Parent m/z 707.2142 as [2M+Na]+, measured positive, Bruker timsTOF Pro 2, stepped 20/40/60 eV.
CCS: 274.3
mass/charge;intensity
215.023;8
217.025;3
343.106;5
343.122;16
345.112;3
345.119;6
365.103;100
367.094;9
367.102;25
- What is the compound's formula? C19H19ClN2O2
- DBE: 11
- Functional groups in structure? amide, benzene ring, piperidine, aryl chloride
- SMILES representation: NC(=O)C1CCN(C(=O)c2cc(-c3ccccc3)ccc2Cl)CC1
